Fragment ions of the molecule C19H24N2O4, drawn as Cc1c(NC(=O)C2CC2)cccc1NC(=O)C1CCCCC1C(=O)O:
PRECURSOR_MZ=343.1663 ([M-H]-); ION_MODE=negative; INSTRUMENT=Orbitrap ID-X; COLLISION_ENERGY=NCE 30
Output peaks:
BIG PEAKS, over 30% | 189.102, 153.055
MID-SIZE PEAKS, 5 to 30% | 343.165, 325.155, 109.065
SMALL PEAKS, up to 5% | 299.175
